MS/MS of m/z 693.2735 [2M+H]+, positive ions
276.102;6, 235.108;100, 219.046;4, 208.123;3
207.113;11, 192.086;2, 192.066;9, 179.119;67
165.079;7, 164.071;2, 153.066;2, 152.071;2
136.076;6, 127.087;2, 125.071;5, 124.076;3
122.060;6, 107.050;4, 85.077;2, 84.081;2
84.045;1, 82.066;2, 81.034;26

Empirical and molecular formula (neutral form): C18H19FN2O4. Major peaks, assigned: 192.066 C10H10NO3+; 136.076 C8H10NO+; 125.071 C6H9N2O+; 122.060 C7H8NO+; 107.050 C7H7O+. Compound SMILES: CC1C(=O)NCCCN1C(=O)c1ccc(COc2ccc(F)cc2)o1. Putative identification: 4-{5-[(4-fluorophenoxy)methyl]furan-2-carbonyl}-3-methyl-1,4-diazepan-2-one. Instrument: Bruker timsTOF Pro 2. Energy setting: 60 eV. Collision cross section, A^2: 245.4.
